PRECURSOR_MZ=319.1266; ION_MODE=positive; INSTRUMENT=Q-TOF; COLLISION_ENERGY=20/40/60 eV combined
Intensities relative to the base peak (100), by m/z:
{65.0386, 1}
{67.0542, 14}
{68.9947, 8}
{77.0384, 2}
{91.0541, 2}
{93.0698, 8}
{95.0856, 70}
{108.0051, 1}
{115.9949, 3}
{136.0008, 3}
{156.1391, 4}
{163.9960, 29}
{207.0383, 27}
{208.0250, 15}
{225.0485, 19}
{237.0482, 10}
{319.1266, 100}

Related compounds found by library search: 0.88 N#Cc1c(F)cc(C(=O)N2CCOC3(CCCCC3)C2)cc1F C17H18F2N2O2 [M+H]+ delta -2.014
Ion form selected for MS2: [M+H]+
Give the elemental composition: C14H17F3N2O3
Give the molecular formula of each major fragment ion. 207.0383 C7H6F3N2O2+; 163.9960 C5HF3NO2+; 95.0856 C7H11+
Calculate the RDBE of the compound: 6
Please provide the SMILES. O=C(c1conc1C(F)(F)F)N1CCOC2(CCCCC2)C1
